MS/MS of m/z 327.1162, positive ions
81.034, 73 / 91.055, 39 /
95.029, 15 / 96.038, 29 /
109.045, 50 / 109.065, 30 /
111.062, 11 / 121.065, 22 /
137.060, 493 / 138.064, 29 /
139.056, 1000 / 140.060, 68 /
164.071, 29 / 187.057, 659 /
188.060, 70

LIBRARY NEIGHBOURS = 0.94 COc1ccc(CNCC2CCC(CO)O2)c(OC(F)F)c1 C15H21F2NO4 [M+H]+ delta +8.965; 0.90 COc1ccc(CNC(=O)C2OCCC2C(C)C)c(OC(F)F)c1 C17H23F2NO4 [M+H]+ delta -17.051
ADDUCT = [M+H]+
CANDIDATE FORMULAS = C13H19ClN6S (+2.7 ppm), C15H16F2N2O4 (+3.4 ppm), C12H21Cl2FN4O (+3.9 ppm), C8H19FN8OS2 (-5.5 ppm), C10H17ClF2N6O2 (+6.0 ppm); 64 CHNOPSFCl formulas within 10 ppm
FORMULA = C15H16F2N2O4
GROUPS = methoxy, urea, benzene ring, furan
SMILES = COc1ccc(CNC(=O)NCc2ccco2)c(OC(F)F)c1
INSTRUMENT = Bruker timsTOF Pro 2
COLLISION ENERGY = 40 eV
CCS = 192.7
